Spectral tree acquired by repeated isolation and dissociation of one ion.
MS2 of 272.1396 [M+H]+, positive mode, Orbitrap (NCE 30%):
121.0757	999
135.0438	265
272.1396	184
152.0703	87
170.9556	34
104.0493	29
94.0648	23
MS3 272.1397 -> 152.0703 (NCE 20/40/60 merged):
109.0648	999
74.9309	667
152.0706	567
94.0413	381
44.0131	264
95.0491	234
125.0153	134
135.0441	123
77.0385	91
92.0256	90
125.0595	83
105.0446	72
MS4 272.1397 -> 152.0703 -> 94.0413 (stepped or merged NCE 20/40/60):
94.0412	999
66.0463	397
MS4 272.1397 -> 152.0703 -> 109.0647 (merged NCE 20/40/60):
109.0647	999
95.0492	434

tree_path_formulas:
C15H18N3O2+ -(C7H8N2)-> C8H10NO2+ -(C2H4NO)-> C6H6O+
C15H18N3O2+ -(C7H8N2)-> C8H10NO2+ -(CHNO)-> C7H9O+
{"formula": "C15H17N3O2", "smiles": "COc1cccc(C(=O)NC2CCc3nc[nH]c3C2)c1"}
